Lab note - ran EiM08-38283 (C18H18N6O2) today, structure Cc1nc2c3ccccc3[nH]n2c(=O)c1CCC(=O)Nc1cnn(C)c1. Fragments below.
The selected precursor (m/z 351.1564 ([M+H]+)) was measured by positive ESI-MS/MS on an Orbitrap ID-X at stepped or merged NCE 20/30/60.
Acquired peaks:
	[53.0386,4]
	[104.0494,9]
	[129.0698,3]
	[156.0807,7]
	[158.0712,26]
	[184.0757,33]
	[212.0819,83]
	[226.0976,3]
	[254.0923,100]
	[351.1564,8]
